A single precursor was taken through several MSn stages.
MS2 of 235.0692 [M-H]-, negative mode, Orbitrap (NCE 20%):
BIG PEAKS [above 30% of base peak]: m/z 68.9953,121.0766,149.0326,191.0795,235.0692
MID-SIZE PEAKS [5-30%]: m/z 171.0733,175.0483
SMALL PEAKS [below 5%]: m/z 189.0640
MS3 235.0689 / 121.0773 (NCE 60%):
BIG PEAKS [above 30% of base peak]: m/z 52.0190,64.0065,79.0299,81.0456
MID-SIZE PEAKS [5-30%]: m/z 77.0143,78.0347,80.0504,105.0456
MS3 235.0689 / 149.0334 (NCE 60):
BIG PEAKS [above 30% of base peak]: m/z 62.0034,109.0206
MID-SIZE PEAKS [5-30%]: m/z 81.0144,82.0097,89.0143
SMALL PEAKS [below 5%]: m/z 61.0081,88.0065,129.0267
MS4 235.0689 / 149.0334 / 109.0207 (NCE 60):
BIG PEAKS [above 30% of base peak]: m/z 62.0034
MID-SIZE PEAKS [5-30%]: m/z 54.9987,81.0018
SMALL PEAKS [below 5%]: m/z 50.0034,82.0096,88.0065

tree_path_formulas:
C9H10F3N2O2-, minus C2HF3O2 gives C7H9N2-
C9H10F3N2O2-, minus C4H6O2 gives C5H4F3N2-, minus F2H2 gives C5H2FN2-
Formula: C9H11F3N2O2
Smiles: Cc1cn(C(C)(C)C(=O)O)nc1C(F)(F)F
